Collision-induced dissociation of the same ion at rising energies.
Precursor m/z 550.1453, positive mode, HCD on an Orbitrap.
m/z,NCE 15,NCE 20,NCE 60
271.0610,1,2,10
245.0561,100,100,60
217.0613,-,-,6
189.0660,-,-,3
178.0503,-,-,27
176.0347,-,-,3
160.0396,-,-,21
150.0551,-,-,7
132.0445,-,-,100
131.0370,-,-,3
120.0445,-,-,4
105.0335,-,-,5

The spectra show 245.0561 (C12H9N2O4+) as the strongest signal at low energy, with 132.0445 (C8H6NO+) taking its place at high energy.
What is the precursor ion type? [M+NH4]+. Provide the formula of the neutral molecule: C27H20N2O10. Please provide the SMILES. C1(=O)C(=O)N2C(=CC3=COC=CC(OC(=O)c4ccc(OC)c(Oc5cc(C=O)ccc5O)c4)C32)C(=O)N1C. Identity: Dethiosecoemestrin.
